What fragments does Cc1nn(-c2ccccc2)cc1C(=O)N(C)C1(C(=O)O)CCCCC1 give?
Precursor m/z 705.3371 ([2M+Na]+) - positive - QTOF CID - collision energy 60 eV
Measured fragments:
112.1124 / 100 C7H14N+ | 134.0945 / 44 C7H13NNa+ | 181.0745 / 5 C10H10N2Na+ | 225.0636 / 51 | 238.0957 / 53 C12H13N3NaO+
